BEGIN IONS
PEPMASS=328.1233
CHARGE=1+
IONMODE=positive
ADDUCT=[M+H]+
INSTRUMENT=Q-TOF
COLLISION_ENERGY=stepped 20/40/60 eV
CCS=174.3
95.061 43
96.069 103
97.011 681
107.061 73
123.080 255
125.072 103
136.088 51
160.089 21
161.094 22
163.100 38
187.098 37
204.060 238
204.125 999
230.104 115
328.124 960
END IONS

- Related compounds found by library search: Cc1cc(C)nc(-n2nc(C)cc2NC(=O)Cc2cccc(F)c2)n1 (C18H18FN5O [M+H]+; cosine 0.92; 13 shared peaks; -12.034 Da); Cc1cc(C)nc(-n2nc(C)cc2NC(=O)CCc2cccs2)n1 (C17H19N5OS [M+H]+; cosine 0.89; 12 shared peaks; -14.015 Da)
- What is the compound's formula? C16H17N5OS
- Please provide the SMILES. Cc1cc(C)nc(-n2nc(C)cc2NC(=O)Cc2cccs2)n1
